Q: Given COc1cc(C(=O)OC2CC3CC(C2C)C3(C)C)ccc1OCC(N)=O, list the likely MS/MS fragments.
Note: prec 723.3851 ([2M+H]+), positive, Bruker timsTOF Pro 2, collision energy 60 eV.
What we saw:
dominant, above 30% of base peak: 317.174 [C19H25O4+],81.070 [C6H9+],181.048 [C9H9O4+],137.133 [C10H17+],181.052,95.086 [C7H11+].
Collision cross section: 278.2
